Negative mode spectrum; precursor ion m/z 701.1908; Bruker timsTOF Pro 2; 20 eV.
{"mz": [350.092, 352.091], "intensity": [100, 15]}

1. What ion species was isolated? [2M-H]-
2. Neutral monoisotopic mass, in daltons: 351.0986
3. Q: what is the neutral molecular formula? C16H18ClN3O4
4. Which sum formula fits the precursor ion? C32H35Cl2N6O8-
5. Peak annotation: 350.092 C16H17ClN3O4-
6. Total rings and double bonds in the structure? 9
